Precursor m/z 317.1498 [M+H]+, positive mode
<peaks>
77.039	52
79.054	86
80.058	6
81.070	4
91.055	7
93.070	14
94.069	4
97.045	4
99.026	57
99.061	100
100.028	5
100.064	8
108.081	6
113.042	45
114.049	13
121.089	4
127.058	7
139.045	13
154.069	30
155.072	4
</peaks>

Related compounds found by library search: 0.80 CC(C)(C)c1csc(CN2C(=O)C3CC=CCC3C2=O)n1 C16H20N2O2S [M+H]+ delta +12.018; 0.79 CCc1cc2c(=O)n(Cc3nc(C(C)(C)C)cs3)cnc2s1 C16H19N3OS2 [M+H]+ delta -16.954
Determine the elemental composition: C15H22F2N2OS
What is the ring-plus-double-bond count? 5
Annotation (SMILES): CC(C)(C)c1csc(CNC(=O)C2CCC(F)(F)CC2)n1
MS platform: Bruker timsTOF Pro 2
Collision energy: 60 eV
Collision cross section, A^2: 175.8
